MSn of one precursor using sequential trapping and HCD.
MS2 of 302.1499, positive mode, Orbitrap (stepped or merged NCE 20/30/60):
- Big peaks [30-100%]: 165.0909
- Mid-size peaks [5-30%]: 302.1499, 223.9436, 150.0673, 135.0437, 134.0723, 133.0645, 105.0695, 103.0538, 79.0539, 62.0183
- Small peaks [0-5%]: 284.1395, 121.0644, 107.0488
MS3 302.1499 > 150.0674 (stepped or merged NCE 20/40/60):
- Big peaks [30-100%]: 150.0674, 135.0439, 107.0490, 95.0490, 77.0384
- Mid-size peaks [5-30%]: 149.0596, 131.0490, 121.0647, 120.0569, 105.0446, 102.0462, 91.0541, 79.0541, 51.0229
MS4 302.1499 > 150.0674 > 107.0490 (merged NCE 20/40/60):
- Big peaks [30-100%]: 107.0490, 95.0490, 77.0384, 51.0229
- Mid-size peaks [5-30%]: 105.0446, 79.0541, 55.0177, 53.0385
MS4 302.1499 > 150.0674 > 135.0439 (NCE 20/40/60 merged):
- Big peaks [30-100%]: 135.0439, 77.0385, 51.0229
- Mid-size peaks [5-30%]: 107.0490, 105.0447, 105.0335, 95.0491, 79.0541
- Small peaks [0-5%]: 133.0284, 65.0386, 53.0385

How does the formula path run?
C16H20N3O3+ -(C7H10N3O)-> C9H10O2+ -(C2H3O)-> C7H7O+
C16H20N3O3+ -(C7H10N3O)-> C9H10O2+ -(CH3)-> C8H7O2+
ADDUCT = [M+H]+
FORMULA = C16H19N3O3
SMILES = COc1ccc(CCNC(=O)c2cncc(C)n2)cc1OC
NAME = N-[2-(3,4-dimethoxyphenyl)ethyl]-6-methylpyrazine-2-carboxamide
